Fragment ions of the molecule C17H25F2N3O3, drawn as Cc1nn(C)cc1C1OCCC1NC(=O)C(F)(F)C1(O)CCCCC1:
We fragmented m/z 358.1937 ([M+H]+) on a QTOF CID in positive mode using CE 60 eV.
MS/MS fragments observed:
81.0698:25 (C6H9+)
91.0543:87
97.0760:62 (C5H9N2+)
109.0452:100 (C7H6F+)
109.0763:75 (C6H9N2+)
111.0607:85 (C7H8F+)
131.0663:37 (C7H9F2+)
139.0560:36
Collision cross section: 185.5
